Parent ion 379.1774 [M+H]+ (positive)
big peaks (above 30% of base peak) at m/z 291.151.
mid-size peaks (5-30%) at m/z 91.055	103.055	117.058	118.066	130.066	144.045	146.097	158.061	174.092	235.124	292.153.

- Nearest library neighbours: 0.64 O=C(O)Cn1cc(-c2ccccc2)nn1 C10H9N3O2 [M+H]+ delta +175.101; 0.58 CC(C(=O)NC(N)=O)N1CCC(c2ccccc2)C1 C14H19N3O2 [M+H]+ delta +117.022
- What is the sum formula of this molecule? C21H22N4O3
- Compound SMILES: c1(-n2cc(C(=O)N(c3ccccc3)C(CC)C(=O)OC)nn2)cccc(C)c1
- Compound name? methyl 2-{1-[1-(3-methylphenyl)-1H-1,2,3-triazol-4-yl]-N-phenylformamido}butanoate
- Instrument: Bruker timsTOF Pro 2
- Energy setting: stepped 20/40/60 eV
- CCS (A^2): 192.8
